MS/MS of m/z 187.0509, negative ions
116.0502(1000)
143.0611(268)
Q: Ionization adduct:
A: [M-H]-
Q: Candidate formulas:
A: C7H12ClF3 (+1.1 ppm), C10H8N2O2 (-2.1 ppm), C5H9ClN6 (+2.4 ppm), C5H8F4N2O (+4.8 ppm)
Q: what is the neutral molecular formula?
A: C10H8N2O2
Q: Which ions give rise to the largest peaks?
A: 143.0611 C9H7N2-
Q: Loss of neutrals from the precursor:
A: CO2 (carbon dioxide) to 143.0611
Q: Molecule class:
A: Organoheterocyclic compounds / Azoles
Q: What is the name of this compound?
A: 1-phenyl-1H-pyrazole-5-carboxylic acid
Q: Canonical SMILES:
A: c1cccc(-n2nccc2C(=O)O)c1
Q: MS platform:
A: Orbitrap ID-X
Q: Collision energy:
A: NCE 15
